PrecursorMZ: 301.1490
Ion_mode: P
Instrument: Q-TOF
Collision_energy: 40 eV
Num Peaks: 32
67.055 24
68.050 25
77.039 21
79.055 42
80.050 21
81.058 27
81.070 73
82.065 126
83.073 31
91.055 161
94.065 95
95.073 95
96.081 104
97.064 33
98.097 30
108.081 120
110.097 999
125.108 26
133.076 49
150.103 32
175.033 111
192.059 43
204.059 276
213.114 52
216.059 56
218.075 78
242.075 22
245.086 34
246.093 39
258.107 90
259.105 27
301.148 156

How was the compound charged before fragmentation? [M+H]+. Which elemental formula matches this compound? C16H20N4S. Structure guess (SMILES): c1cccc(Cc2nnc(N3CC4CCN(C)C4C3)s2)c1.
